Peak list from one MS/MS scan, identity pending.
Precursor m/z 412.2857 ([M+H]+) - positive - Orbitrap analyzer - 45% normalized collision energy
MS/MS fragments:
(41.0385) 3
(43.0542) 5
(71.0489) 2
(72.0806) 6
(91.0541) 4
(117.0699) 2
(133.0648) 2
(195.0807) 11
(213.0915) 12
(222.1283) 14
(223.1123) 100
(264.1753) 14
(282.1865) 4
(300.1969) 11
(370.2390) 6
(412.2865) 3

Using [M+H]+, the arithmetic 412.2857 - 1.0073 gives 411.2784 Da for M.
Mass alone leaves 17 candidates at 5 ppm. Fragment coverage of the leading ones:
C19H37N7OS +1.0 ppm, 27%
C17H39FN5O3P +2.4 ppm, 33%
C26H37NO3 +2.6 ppm, 100%
C21H38ClN5O +4.7 ppm, 27%
Taking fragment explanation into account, C26H37NO3 ranks highest (+2.6 ppm; RDBE 9).
Fragment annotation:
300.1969 C19H26NO2+, loss of C7H12O
264.1753 C19H22N+, loss of C7H16O3
223.1123 C16H15O+, loss of C10H23NO2
213.0915 C14H13O2+, loss of C12H25NO
195.0807 C14H11O+, loss of C12H27NO2
Each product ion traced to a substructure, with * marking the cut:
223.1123 *CCC(c1ccccc1)c1cc(CO)ccc1*
213.0915 *Oc1ccc(CO)cc1C(*)c1ccccc1
195.0807 *c1ccc(CO)cc1C(*)c1ccccc1
Is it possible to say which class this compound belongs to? Benzenoids > Benzene and substituted derivatives > Diphenylmethanes
Output: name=Fesoterodine; formula=C26H37NO3; smiles=CC(C)C(=O)Oc1ccc(CO)cc1C(CCN(C(C)C)C(C)C)c1ccccc1
